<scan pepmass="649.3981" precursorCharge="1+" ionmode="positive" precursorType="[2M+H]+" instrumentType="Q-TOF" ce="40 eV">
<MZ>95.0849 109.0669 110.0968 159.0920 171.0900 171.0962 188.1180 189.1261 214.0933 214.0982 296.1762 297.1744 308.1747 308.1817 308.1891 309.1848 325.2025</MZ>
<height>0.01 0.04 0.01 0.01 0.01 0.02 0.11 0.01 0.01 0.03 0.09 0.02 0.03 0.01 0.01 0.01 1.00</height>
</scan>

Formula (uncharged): C19H24N4O. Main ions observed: 325.2025 C19H25N4O+, 296.1762 C18H22N3O+, 188.1180 C11H14N3+. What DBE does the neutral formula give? 10. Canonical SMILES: O=C(NCCc1ccnn1-c1ccccc1)C1NCC12CCCC2.
